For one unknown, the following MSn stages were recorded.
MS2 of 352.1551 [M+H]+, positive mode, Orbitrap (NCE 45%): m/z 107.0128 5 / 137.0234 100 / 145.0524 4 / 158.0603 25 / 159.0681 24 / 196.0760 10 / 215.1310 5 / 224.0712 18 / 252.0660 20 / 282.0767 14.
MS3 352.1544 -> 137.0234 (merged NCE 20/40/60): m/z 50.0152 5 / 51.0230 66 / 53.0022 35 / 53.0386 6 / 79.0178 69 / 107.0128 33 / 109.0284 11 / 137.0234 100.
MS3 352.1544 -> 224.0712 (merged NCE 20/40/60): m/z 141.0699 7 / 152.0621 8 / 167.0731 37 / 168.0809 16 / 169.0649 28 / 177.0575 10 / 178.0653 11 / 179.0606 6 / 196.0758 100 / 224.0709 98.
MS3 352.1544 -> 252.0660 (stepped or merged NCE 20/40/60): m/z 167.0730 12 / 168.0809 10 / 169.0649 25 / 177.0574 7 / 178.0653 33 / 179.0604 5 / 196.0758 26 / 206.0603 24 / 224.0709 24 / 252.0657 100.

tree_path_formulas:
C21H22NO4+ -(C14H17NO)-> C7H5O3+
C21H22NO4+ -(C7H12O2)-> C14H10NO2+
C21H22NO4+ -(C6H12O)-> C15H10NO3+
1. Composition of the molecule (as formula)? C21H21NO4
2. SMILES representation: CCCCCN1C(=O)C2(COc3cc4c(cc32)OCO4)c2ccccc21
